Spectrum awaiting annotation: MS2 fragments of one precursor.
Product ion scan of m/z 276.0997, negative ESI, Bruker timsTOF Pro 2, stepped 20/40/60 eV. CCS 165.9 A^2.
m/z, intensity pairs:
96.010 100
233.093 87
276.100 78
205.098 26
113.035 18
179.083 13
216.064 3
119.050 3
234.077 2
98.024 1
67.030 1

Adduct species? [M-H]-
Which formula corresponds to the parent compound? C13H15N3O4
Structure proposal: O=C(CC1NC(=O)NC1=O)NC1CCCc2occc21
